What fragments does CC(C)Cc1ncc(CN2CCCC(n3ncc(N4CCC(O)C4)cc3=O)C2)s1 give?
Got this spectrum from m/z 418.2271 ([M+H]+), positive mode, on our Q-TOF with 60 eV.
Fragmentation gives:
ABUNDANT | 112.0218
LESS ABUNDANT | 84.0813, 98.0063, 154.0689, 182.0929
LOW ABUNDANCE | 70.9956, 85.0110
CCS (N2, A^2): 209.8
